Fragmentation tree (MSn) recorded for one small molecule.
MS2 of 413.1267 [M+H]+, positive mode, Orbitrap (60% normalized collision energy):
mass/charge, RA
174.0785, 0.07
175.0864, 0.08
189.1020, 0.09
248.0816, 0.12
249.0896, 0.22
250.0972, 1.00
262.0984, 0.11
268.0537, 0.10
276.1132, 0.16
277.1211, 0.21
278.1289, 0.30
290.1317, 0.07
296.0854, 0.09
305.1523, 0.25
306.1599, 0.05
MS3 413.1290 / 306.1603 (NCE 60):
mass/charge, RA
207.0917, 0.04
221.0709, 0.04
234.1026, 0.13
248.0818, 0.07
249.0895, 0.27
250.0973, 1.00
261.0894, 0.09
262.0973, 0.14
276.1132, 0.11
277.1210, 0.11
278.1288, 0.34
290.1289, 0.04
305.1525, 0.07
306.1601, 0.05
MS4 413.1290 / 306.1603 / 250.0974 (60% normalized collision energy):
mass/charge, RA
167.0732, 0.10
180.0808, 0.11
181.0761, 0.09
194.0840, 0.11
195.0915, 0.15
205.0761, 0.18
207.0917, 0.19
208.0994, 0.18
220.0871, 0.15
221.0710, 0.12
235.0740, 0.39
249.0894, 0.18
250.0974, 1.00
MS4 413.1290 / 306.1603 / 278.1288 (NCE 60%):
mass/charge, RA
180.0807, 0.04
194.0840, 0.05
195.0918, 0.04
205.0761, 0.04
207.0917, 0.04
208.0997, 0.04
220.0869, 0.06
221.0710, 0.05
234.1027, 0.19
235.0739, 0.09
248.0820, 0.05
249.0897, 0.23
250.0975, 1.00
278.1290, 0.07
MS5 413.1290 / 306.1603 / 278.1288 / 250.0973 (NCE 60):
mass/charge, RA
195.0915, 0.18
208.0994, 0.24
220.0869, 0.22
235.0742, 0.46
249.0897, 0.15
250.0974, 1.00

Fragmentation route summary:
C20H21N4O4S+, minus CHNO3S gives C19H20N3O+, minus C4H8 gives C15H12N3O+
C20H21N4O4S+, minus CHNO3S gives C19H20N3O+, minus C2H4 gives C17H16N3O+, minus C2H4 gives C15H12N3O+
{"formula": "C20H20N4O4S", "class": "Benzimidazoles", "smiles": "CCn1c(=O)n(CC)c2cc(NC3=C(C(N)=O)S(=O)(=O)c4ccccc43)ccc21", "name": "3-[(1,3-DIETHYL-2-OXO-2,3-DIHYDRO-1H-1,3-BENZIMIDAZOL-5-YL)AMINO]-1,1-DIOXO-1H-1-BENZOTHIOPHENE-2-CARBOXAMIDE"}
